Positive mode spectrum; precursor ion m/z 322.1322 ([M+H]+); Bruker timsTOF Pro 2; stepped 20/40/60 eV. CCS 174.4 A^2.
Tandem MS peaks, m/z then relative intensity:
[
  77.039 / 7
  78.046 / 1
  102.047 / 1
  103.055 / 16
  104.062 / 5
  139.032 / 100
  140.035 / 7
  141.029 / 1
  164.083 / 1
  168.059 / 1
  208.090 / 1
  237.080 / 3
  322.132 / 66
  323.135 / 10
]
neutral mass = 321.1244
precursor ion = C16H21ClN3O2+
fragments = 139.032 C8H8Cl+; 103.055 C8H7+; 77.039 C6H5+
diagnostic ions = 77.039 = phenyl
formula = C16H20ClN3O2
rdbe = 8
groups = alcohol, tertiary amine, benzene ring, pyrrolidine, pyrazole, aryl chloride
smiles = Cc1cccc(Cl)c1CN1CC(O)C(Oc2cnn(C)c2)C1
